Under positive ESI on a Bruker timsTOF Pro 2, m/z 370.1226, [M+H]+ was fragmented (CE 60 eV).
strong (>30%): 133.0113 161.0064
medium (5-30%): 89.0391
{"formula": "C19H19N3O3S", "groups": "amide, benzene ring, morpholine, thiophene", "smiles": "CC1OCCN(C(=O)c2ccc3sccc3c2)C1c1nc(C2CC2)no1"}
